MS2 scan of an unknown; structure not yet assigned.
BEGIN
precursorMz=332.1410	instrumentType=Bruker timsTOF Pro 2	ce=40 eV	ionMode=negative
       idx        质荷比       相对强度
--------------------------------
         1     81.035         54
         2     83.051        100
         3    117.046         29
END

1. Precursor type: [M-H]-
2. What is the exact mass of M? 333.1477
3. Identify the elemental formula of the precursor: C20H18N3O2-
4. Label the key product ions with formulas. 117.046 C7H5N2-; 83.051 C5H7O-; 81.035 C5H5O-
5. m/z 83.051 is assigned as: C5H7O-
6. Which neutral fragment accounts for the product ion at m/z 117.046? C13H13NO2
7. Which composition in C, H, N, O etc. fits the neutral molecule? C20H19N3O2
8. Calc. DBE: 13
9. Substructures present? amide, lactam, nitrile, benzene ring
10. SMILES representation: N#Cc1cccc(NC(=O)C(c2ccccc2)N2CCCCC2=O)c1
